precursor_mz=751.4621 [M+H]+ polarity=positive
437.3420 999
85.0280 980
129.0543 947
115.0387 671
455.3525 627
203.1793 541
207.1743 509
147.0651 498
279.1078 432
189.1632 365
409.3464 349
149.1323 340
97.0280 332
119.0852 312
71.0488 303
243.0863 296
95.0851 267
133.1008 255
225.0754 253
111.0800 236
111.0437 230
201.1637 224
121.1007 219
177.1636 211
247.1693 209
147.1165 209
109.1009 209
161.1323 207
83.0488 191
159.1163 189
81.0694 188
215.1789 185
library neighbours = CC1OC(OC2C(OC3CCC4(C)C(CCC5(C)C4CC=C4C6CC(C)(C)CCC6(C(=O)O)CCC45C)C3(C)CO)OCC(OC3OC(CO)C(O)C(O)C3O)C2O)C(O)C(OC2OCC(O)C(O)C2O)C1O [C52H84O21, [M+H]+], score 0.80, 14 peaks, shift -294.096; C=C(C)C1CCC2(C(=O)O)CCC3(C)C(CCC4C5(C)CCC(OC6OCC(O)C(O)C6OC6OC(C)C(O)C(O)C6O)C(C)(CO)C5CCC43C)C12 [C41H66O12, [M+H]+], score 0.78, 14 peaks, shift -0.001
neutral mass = 750.4554
formula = C41H66O12
class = Prenol lipids / Triterpenoids
smiles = CC1OC(OC2C(OC3CCC4(C)C(CCC5(C)C4CC=C4C6CC(C)(C)CCC6(C(=O)O)CCC45C)C3(C)CO)OCC(O)C2O)C(O)C(O)C1O
name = alpha-Hederin
instrument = Orbitrap ID-X
collision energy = stepped or merged NCE 15/20/60
